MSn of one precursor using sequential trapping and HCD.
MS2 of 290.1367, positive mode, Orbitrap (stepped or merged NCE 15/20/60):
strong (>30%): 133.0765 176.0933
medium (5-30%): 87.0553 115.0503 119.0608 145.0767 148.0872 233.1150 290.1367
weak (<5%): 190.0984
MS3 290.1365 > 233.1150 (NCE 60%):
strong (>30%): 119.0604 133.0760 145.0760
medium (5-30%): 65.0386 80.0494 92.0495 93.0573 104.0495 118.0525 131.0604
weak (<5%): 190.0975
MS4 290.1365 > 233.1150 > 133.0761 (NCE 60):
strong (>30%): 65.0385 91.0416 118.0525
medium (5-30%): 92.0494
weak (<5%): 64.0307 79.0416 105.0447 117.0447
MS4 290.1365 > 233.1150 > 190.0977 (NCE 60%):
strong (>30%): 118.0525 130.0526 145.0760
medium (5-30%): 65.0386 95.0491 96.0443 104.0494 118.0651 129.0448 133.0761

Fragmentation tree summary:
C12H16N7O2+ -(C2H3NO)-> C10H13N6O+ -(C2H4N4O)-> C8H9N2+
C12H16N7O2+ -(C2H3NO)-> C10H13N6O+ -(HN3)-> C10H12N3O+
ADDUCT	[M+H]+
FORMULA	C12H15N7O2
SMILES	Cn1nnnc1-c1cccc(NC(=O)CNC(=O)CN)c1
